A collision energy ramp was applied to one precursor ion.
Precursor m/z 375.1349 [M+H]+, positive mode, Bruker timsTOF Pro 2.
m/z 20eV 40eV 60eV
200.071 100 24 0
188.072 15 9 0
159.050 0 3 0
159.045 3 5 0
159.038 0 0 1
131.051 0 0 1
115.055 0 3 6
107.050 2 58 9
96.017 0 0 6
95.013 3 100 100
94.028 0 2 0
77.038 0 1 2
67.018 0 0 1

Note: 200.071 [C12H10NO2+] is the top peak at low CE, replaced by 95.013 [C5H3O2+] once the energy is high.
1. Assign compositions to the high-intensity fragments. 200.071 C12H10NO2+, 188.072 C11H10NO2+, 107.050 C7H7O+, 95.013 C5H3O2+
2. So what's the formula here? C22H18N2O4
3. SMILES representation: O=C(NCc1ccc(NC(=O)c2ccco2)cc1)C1=Cc2ccccc2OC1
